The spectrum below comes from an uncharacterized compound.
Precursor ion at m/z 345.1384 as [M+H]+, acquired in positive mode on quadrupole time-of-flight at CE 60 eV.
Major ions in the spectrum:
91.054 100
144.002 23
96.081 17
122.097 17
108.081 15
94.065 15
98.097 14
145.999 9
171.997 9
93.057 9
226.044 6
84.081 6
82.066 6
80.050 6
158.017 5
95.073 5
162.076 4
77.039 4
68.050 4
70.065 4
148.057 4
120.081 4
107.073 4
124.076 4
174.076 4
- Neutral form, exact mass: 344.1303
- What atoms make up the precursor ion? C16H23ClFN2O3+
- For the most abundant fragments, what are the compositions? 98.097 C6H12N+, 96.081 C6H10N+, 94.065 C6H8N+
- m/z 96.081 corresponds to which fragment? C6H10N+
- m/z 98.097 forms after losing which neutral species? C10H11ClFNO3
- Diagnostic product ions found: 84.081 = tetrahydropyridinium (piperidine type); 77.039 = phenyl
- Empirical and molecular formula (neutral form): C16H22ClFN2O3
- RDB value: 6
- Contained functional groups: amide, alcohol, methoxy, tertiary amine, benzene ring, piperidine, aryl fluoride
- Candidate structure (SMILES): c1c(NC(=O)C2CCN(CC(O)COC)CC2)ccc(F)c1Cl
